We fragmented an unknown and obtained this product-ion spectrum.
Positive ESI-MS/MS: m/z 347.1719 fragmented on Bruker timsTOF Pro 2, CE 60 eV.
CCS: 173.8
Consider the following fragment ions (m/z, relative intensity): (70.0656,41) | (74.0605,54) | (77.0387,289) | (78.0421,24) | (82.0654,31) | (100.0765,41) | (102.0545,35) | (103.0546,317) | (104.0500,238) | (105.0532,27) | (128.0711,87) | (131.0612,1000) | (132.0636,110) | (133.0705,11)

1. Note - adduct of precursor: [M+H]+
2. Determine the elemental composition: C17H22N4O4
3. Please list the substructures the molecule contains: carboxylic acid; amide; tertiary amine; benzene ring; morpholine; pyrazole
4. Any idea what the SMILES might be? CN(CC(=O)O)CC1CN(C(=O)Cn2ncc3ccccc32)CCO1
